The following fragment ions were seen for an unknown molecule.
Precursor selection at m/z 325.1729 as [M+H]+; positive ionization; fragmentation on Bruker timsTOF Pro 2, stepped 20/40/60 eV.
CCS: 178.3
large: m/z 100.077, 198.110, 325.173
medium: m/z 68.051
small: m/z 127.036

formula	C17H22F2N2O2
smiles	COC1CNC(C(=O)N2CCC(c3ccc(F)c(F)c3)CC2)C1
